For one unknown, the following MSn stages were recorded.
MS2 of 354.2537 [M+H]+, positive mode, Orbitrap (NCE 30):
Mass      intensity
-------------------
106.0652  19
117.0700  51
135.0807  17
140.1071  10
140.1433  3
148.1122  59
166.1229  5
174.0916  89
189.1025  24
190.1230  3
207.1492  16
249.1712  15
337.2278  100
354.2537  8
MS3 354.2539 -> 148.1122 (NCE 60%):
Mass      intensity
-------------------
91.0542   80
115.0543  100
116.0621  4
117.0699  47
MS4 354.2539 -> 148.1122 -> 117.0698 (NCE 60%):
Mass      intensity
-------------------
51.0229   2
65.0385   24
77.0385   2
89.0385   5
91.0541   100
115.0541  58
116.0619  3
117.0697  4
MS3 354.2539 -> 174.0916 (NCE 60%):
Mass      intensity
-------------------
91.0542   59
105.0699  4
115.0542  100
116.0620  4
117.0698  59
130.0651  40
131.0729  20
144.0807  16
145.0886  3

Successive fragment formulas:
C22H32N3O+ -(C12H18N2O)-> C10H14N+ -(CH5N)-> C9H9+
C22H32N3O+ -(C11H20N2)-> C11H12NO+
Give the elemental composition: C22H31N3O
What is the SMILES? CN(C(=O)NCC1(N)C2CC3CC(C2)CC1C3)C1Cc2ccccc2C1
